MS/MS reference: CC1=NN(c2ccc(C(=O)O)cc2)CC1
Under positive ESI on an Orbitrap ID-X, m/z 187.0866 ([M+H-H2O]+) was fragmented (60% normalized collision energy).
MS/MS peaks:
Peak m/z:
42.034 63.023 65.038 90.033 90.046 91.054 92.049 95.049 108.044 117.057 119.060 130.065 143.060
Intensity:
15.6 85.3 41.2 85.1 13.3 100.0 24.0 13.2 15.1 78.6 20.1 14.3 12.8
annotation:
[C2H4N+] - - [C6H4N+] [C7H6+] - [C6H6N+] [C6H7O+] [C6H6NO+] [C8H7N+] [C7H7N2+] [C9H8N+] [C9H7N2+]
